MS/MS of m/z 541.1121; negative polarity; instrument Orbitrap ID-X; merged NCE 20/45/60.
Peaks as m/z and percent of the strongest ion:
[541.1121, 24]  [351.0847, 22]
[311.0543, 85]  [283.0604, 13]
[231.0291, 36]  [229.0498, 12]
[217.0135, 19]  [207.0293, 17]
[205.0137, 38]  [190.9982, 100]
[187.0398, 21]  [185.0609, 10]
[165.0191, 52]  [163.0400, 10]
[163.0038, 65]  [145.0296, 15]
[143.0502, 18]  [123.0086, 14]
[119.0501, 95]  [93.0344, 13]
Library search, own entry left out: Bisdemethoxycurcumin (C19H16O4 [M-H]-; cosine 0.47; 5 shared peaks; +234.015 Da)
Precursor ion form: [M-H]-
What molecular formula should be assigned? C30H22O10
Which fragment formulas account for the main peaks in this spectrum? 311.0543 C17H11O6-; 231.0291 C12H7O5-; 217.0135 C11H5O5-; 187.0398 C11H7O3-; 165.0191 C8H5O4-; 163.0038 C8H3O4-; 145.0296 C9H5O2-; 119.0501 C8H7O-
What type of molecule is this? Phenylpropanoids and polyketides > Flavonoids > Biflavonoids and polyflavonoids
List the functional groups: ketone, phenol, benzene ring
Structure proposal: O=C1CC(c2ccc(O)cc2)Oc2cc(O)c(-c3c(O)cc(O)c4c3OC(c3ccc(O)cc3)CC4=O)c(O)c21
Best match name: Rhusflavone
